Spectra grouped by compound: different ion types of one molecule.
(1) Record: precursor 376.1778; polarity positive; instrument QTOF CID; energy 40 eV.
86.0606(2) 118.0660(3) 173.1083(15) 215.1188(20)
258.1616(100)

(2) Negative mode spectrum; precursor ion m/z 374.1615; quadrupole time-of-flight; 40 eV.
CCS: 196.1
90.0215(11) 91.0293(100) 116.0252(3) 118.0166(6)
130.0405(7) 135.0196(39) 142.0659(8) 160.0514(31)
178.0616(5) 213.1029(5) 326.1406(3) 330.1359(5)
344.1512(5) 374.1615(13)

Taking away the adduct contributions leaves 375.1705 from 376.1778 as [M+H]+; 375.1688 from 374.1615 as [M-H]-.
What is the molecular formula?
C21H21N5O2
Interpreted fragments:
from the [M+H]+ precursor, 258.1616 C15H20N3O+, 215.1188 C13H15N2O+, 173.1083 C11H13N2+
What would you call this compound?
5-[3-(3,5-dimethyl-1-phenyl-1H-pyrazol-4-yl)morpholine-4-carbonyl]-1H-pyrrole-2-carbonitrile
Connectivity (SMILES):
Cc1nn(-c2ccccc2)c(C)c1C1COCCN1C(=O)c1ccc(C#N)[nH]1
